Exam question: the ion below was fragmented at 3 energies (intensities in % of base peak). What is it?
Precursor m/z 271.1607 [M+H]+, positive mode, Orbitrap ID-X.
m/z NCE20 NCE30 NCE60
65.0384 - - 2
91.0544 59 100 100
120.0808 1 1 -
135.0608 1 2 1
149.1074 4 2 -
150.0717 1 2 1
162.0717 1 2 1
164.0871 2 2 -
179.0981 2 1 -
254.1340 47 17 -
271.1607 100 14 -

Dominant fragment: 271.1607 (C17H20FN2+) at low energy, 91.0544 (C7H7+) at high energy.
fragments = 254.1340 C17H17FN+; 91.0544 C7H7+
formula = C17H19FN2
smiles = NC1CN(Cc2ccccc2)CC1c1ccc(F)cc1
